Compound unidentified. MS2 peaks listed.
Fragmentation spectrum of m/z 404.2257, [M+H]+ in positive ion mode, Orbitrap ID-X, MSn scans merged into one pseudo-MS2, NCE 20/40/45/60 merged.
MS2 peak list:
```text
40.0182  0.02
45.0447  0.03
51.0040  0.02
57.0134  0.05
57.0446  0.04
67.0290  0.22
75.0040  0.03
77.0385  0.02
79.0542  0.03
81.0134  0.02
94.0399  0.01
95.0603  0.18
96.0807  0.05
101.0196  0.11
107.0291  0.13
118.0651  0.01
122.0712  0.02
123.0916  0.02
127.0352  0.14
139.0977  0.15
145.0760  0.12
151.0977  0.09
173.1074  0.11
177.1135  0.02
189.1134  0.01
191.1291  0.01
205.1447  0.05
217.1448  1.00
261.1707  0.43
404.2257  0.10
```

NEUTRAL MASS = 403.2184
PRECURSOR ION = C21H28F2N5O+
FRAGMENTS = 261.1707 C14H21N4O+; 217.1448 C12H17N4+; 139.0977 C6H11N4+
FORMULA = C21H27F2N5O
GROUPS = amide; benzene ring; piperidine; pyrimidine; aryl fluoride
SMILES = CCNc1cc(N2CCCC(CCC(=O)NCc3cc(F)cc(F)c3)C2)ncn1
